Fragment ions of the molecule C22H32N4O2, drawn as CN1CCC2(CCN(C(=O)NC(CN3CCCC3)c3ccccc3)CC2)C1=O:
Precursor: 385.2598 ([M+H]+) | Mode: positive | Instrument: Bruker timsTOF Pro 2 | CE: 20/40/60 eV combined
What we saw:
strong (>30%): 169.135 174.129 217.135 385.261
medium (5-30%): 105.070 167.119 194.130 195.116 314.188
weak (<5%): 132.081 152.108 172.113
